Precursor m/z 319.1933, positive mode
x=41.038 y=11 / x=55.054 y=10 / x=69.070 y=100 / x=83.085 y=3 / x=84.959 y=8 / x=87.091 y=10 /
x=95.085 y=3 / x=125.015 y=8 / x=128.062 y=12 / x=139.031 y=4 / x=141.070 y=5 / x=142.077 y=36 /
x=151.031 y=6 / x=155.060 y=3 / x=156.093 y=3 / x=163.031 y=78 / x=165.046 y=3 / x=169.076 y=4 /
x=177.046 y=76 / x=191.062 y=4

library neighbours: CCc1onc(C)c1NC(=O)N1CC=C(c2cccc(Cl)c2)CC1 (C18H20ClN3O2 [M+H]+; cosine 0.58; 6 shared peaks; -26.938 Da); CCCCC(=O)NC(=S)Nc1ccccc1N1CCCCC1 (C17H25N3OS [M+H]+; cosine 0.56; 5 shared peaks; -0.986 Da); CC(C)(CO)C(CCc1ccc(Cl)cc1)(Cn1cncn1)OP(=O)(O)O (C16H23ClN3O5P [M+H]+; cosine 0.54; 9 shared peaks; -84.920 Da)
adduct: [M+H]+
candidate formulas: C19H27ClN2 (-0.8 ppm), C17H23FN4O (+1.4 ppm), C17H31FS2 (+2.8 ppm), C15H28FN2O2P (-3.8 ppm), C16H28ClFN2O (-4.4 ppm); 9 CHNOPSFCl formulas within 5 ppm
formula: C19H27ClN2
diagnostic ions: 125.015 = chlorobenzyl, 69.070 = prenyl cation
groups: secondary amine, tertiary amine, benzene ring, piperazine, aryl chloride
smiles: CC1(C)CCC(CN2CCNCC2)=C(c2ccc(Cl)cc2)C1
instrument: Orbitrap ID-X
collision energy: NCE 60%
